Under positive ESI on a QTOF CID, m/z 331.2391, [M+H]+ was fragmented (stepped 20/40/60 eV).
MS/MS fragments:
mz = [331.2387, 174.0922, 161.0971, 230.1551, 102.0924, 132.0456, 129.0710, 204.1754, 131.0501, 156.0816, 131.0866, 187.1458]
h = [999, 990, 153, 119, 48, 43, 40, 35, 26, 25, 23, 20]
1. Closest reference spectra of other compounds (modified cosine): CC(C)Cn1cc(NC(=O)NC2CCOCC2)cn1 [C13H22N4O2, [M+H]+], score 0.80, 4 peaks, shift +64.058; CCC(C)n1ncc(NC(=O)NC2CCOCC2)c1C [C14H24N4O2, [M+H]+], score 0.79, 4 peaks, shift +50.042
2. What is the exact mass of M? 330.2307
3. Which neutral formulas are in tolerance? C13H30N8S (+1.2 ppm), C20H30N2O2 (+3.3 ppm), C10H28F2N8O2 (+4.5 ppm), C13H27FN8O (+8.0 ppm); 13 CHNOPSFCl formulas within 10 ppm
4. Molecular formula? C20H30N2O2
5. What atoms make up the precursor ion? C20H31N2O2+
6. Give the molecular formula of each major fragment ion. 230.1551 C15H20NO+; 204.1754 C14H22N+; 174.0922 C11H12NO+; 129.0710 C10H9+; 102.0924 C5H12NO+
7. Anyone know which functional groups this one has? urea, benzene ring, pyrrolidine
8. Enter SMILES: CC(C)(C)c1ccc(C2CCCN2C(=O)NCC2CCOC2)cc1
